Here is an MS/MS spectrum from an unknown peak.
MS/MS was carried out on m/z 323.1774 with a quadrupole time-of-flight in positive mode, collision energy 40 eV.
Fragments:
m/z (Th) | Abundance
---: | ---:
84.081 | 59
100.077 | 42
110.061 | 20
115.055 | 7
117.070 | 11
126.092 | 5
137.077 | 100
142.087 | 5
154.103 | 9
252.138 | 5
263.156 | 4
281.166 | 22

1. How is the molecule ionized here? [M+H]+
2. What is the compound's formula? C17H23FN2O3
3. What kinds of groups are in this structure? amide, alcohol, benzene ring, piperidine, aryl fluoride
4. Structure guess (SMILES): CC(=O)N1CCCC(O)(C(=O)NCCc2ccc(F)cc2C)C1
